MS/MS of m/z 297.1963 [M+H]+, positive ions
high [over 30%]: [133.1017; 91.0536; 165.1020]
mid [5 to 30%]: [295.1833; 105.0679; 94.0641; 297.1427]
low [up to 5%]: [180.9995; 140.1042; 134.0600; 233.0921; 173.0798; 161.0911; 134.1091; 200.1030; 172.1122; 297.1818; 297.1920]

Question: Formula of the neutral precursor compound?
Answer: C19H24N2O
Question: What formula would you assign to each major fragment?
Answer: 165.1020 C9H13N2O+, 133.1017 C10H13+, 91.0536 C7H7+
Question: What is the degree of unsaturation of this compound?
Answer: 9
Question: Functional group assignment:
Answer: amide; tertiary amine; benzene ring
Question: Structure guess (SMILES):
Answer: CC(C)C(c1ccccc1)N(C)CC(=O)Nc1ccccc1
Question: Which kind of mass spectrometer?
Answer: Bruker timsTOF Pro 2
Question: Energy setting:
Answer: 20 eV
Question: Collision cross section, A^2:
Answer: 170.4
